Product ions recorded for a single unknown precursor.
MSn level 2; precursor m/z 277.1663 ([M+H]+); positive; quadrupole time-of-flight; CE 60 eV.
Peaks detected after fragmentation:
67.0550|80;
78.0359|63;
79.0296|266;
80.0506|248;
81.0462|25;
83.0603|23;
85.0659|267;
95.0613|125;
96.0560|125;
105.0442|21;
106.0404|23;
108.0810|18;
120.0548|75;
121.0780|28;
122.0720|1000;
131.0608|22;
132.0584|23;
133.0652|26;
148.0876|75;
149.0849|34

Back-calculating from [M+H]+, 277.1663 - 1.0073 yields a neutral mass of 276.1590 Da.
Neutral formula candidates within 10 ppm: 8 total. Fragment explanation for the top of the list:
C14H20N4O2 +1.4 ppm, 100%
C11H21FN4O3 -2.7 ppm, 41%
C12H25N2O3P -4.5 ppm, 84%
C13H25ClN2O2 -5.2 ppm, 65%
Assigned: C14H20N4O2; ppm error +1.4; rings + double bonds 7.
Fragment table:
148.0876 C8H10N3+, loss of C6H11NO2
122.0720 C6H8N3+, loss of C8H13NO2
120.0548 C6H6N3+, loss of C8H15NO2
96.0560 C4H6N3+, loss of C10H15NO2
95.0613 C5H7N2+, loss of C9H14N2O2
85.0659 C5H9O+, loss of C9H12N4O
80.0506 C5H6N+, loss of C9H15N3O2
79.0296 C4H3N2+, loss of C10H18N2O2
67.0550 C5H7+, loss of C9H14N4O2
Cleavage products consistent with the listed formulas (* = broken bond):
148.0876 *CCN(CC*)c1ncccn1
96.0560 *N(*)c1ncccn1
85.0659 *C1CCCCO1
79.0296 *c1ncccn1
Output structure O=C(C1CCCCO1)N1CCN(c2ncccn2)CC1, formula C14H20N4O2.
